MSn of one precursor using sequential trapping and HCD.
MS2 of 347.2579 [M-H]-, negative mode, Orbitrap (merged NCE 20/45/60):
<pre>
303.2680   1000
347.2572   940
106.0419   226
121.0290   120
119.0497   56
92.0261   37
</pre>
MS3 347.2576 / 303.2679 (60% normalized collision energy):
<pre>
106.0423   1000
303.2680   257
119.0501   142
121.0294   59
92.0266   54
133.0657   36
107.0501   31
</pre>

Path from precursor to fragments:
C22H35O3-, minus CO2 gives C21H35O-
What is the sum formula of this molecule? C22H36O3. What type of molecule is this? Benzenoids > Benzene and substituted derivatives > Benzoic acids and derivatives. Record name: Anacardic acid. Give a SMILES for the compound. CCCCCCCCCCCCCCCc1cccc(O)c1C(=O)O. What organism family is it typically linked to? Anacardiaceae.
